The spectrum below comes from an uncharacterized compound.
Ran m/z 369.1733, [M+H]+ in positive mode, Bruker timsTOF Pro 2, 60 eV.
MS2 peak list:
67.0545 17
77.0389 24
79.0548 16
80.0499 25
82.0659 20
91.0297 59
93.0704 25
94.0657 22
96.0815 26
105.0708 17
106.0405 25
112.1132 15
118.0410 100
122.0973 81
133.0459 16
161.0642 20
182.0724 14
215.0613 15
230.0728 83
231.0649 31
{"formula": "C20H21FN4O2", "groups": "secondary amine; benzene ring; pyridine; piperidine; aryl fluoride", "smiles": "Fc1ccc(Oc2ccc(-c3noc(CCC4CCNCC4)n3)cn2)cc1", "name": "2-(4-fluorophenoxy)-5-{5-[2-(piperidin-4-yl)ethyl]-1,2,4-oxadiazol-3-yl}pyridine"}
